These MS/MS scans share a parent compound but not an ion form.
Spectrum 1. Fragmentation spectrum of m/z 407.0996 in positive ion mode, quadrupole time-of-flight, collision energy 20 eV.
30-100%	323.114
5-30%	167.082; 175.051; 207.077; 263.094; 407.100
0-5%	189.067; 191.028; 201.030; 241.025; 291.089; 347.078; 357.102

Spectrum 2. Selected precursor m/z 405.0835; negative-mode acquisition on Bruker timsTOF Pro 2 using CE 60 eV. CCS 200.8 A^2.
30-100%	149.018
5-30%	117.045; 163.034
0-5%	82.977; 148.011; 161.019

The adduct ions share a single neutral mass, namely 406.0923 from 407.0996 as [M+H]+, 406.0908 from 405.0835 as [M-H]-.
formula	C18H16F2N4O3S
fragments	from the [M+H]+ precursor, 323.114 C17H15N4O3+; 241.025 C10H7F2N2OS+; 207.077 C10H11N2O3+
smiles	COC(=O)C(NC(=O)Cn1c(SC(F)F)nc2ccccc21)c1ccccn1
